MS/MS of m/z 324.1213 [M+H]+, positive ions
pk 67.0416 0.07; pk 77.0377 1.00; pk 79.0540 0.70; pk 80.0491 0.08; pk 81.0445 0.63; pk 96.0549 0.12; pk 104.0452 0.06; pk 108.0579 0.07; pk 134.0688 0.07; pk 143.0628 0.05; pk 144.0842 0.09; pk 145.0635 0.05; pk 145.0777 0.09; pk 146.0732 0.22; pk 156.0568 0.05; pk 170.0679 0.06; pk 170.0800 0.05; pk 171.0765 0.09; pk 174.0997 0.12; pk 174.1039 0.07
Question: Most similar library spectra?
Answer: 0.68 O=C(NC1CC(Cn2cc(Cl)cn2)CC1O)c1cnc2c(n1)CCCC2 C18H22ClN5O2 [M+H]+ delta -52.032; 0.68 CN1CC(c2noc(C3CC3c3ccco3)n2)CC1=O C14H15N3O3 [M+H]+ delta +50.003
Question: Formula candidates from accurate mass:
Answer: C14H18ClN5O2 (-2.7 ppm), C11H18FN3O7 (+3.5 ppm), C8H18FN9S2 (+9.2 ppm); 56 CHNOPSFCl formulas within 10 ppm
Question: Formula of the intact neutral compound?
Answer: C14H18ClN5O2
Question: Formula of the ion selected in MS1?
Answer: C14H19ClN5O2+
Question: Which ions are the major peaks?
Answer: 96.0549 C4H6N3+, 81.0445 C4H5N2+, 80.0491 C5H6N+, 79.0540 C6H7+, 77.0377 C6H5+, 67.0416 C4H5N+
Question: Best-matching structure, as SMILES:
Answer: OCc1ccnc(NC2CC(Cn3cc(Cl)cn3)CC2O)n1
Question: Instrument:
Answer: Bruker timsTOF Pro 2
Question: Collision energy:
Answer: 60 eV
Question: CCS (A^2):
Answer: 173.0
